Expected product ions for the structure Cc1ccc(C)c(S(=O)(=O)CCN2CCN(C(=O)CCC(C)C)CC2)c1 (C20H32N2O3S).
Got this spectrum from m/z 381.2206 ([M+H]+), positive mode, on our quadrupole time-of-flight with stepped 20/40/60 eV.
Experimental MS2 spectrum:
strong (>30%): 283.1487 [C14H23N2O2S+] 381.2218 [C20H33N2O3S+]
medium (5-30%): 99.0923 [C5H11N2+] 113.1079 [C6H13N2+] 168.1393 [C10H18NO+] 240.1061 [C12H18NO2S+] 338.1798 [C18H28NO3S+]
weak (<5%): 81.0707 [C6H9+] 84.0686 [C4H8N2+]
Collision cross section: 201.9
